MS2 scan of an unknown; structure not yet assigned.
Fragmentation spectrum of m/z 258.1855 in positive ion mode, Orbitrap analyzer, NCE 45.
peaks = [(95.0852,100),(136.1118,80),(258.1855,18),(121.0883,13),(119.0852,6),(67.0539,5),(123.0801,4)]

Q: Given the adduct [M+H]+, what is the neutral mass? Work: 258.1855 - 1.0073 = 257.1782 Da.
At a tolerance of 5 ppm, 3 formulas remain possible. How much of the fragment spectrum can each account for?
C17H23NO +1.0 ppm, 100%
C7H21F2N7O +2.6 ppm, 49%
C14H24FNO2 -3.4 ppm, 97%
Coverage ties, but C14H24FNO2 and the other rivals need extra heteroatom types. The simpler C17H23NO is right (+1.0 ppm; RDBE 7).
Given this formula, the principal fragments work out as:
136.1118 C9H14N+, loss of C8H10O
123.0801 C8H11O+, loss of C9H13N
121.0883 C8H11N+, loss of C9H13O
119.0852 C9H11+, loss of C8H13NO
95.0852 C7H11+, loss of C10H13NO
67.0539 C5H7+, loss of C12H17NO
Structural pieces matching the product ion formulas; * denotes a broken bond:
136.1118 *Nc1c(C)cc(C)cc1C
123.0801 *C(=O)C1CC2CCC1C2
119.0852 *c1c(C)cc(C)cc1C
95.0852 *C1CC2CCC1C2
Solution: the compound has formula C17H23NO and SMILES C1CC2CC1C(C(=O)Nc1c(C)cc(C)cc1C)C2.
